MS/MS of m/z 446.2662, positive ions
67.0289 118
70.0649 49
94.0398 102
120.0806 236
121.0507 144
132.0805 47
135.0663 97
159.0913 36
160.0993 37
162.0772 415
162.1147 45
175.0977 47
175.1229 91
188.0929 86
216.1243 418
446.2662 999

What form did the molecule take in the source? [M+H]+
Based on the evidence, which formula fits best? C25H31N7O
Assign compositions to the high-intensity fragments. 216.1243 C11H14N5+; 188.0929 C9H10N5+; 175.1229 C11H15N2+; 162.0772 C7H8N5+; 135.0663 C6H7N4+; 121.0507 C5H5N4+; 120.0806 C8H10N+; 70.0649 C4H8N+
Compound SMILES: Cc1nnc2ccc(N3CCC(OCC#CCN4CCN(c5ccccc5)CC4)CC3)nn12
Instrument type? Orbitrap ID-X, MSn scans merged into one pseudo-MS2
CE: NCE 20/40/45/60 merged
